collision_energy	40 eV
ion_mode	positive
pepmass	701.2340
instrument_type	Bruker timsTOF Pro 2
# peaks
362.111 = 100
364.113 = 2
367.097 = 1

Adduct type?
[2M+Na]+
Molecular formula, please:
C18H17N3O4
Formula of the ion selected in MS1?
C36H34N6NaO8+
